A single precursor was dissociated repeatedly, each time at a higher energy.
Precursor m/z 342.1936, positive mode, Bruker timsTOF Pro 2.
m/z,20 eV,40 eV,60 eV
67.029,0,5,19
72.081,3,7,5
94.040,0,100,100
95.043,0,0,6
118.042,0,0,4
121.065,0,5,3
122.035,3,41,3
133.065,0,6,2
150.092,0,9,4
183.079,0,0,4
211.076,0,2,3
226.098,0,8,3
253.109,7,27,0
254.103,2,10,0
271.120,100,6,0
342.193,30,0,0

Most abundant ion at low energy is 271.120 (C14H15N4O2+); at high energy it is 94.040 (C4H4N3+).
Question: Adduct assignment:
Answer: [M+H]+
Question: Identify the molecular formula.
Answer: C18H23N5O2
Question: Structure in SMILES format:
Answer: COc1cccc(C(CNC(=O)c2nccnc2N)N2CCCC2)c1
Question: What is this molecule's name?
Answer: 3-amino-N-[2-(3-methoxyphenyl)-2-(pyrrolidin-1-yl)ethyl]pyrazine-2-carboxamide
